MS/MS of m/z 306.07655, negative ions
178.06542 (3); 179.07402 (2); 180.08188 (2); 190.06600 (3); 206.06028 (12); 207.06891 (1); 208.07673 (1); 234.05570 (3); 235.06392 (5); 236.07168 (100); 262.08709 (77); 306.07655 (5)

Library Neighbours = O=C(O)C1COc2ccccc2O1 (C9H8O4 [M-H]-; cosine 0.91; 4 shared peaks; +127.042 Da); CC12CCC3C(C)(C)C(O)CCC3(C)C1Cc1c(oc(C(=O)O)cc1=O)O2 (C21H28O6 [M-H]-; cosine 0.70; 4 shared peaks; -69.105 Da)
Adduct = [M-H]-
Neutral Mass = 307.0845
Candidate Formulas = C13H14ClN5O2 (+0.7 ppm), C18H13NO4 (-2.1 ppm), C10H15ClFN5O3 (-3.0 ppm), C8H14ClF4N5O (+5.0 ppm); 27 CHNOPSFCl formulas within 5 ppm
Formula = C18H13NO4
Fragments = 262.08709 C17H12NO2-; 236.07168 C15H10NO2-; 206.06028 C14H8NO-
Smiles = O=C(O)c1cc(-c2ccc3c(c2)OCCO3)nc2ccccc12
Instrument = Orbitrap ID-X, MSn scans merged into one pseudo-MS2
Collision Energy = stepped or merged NCE 20/30/40/60
